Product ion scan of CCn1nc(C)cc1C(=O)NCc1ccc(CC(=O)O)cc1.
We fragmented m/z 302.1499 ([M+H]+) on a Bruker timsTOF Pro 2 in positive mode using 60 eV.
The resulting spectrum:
+++ [30-100%]: 107.050 77.039 | ++ [5-30%]: 131.050 109.040 105.070 104.062 103.055 79.055 | + [0-5%]: 149.060 83.061
